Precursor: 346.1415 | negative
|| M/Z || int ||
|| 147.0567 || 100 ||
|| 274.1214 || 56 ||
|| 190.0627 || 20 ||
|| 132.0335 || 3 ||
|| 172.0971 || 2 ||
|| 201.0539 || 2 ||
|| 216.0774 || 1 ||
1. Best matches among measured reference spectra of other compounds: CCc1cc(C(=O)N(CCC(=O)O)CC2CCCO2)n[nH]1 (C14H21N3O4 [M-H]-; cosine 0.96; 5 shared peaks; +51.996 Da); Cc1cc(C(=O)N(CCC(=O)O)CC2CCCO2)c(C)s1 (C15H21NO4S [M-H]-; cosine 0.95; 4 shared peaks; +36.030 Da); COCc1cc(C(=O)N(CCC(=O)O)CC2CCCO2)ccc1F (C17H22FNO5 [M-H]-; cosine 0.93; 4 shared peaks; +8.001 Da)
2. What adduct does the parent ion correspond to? [M-H]-
3. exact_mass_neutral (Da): 347.1481
4. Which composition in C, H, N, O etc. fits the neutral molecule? C17H21N3O5
5. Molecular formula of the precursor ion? C17H20N3O5-
6. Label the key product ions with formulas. 274.1214 C14H16N3O3-; 190.0627 C9H8N3O2-; 147.0567 C8H7N2O-; 132.0335 C7H4N2O-
7. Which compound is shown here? 3-[1-(3-methyl-2-oxo-2,3-dihydro-1H-1,3-benzodiazol-5-yl)-N-[(oxolan-2-yl)methyl]formamido]propanoic acid
8. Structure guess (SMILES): O1CCCC1CN(CCC(=O)O)C(=O)c1ccc2[nH]c(=O)n(C)c2c1
9. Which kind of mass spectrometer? Bruker timsTOF Pro 2
10. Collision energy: 40 eV
11. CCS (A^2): 183.6
